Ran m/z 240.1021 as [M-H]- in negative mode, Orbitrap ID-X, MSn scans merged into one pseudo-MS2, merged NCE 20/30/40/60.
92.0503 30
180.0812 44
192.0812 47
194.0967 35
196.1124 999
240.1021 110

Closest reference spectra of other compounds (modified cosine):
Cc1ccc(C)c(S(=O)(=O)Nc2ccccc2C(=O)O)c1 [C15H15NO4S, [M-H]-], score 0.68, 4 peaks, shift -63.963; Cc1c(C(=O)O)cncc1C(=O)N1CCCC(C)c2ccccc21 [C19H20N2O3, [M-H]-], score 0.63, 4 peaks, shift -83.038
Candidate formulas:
C7H19N3O4S (-1.0 ppm), C10H15F4NO (+1.7 ppm), C8H12FN7O (+2.7 ppm), C15H15NO2 (-3.7 ppm); 8 CHNOPSFCl formulas within 5 ppm
Give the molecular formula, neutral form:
C15H15NO2
Product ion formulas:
196.1124 C14H14N-, 194.0967 C14H12N-, 192.0812 C14H10N-, 180.0812 C13H10N-, 92.0503 C6H6N-
How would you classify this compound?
Benzoic acids and derivatives
Output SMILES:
Cc1cccc(Nc2ccccc2C(=O)O)c1C
Title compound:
mefenamic acid
